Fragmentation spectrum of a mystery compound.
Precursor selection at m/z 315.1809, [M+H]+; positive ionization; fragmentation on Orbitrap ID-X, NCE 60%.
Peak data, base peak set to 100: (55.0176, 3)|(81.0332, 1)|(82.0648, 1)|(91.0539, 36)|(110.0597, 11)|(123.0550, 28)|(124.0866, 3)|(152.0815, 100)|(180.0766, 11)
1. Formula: C17H22N4O2
2. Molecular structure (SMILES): CCc1cc(=O)n(CC(=O)N(CC)Cc2ccccc2)c(N)n1
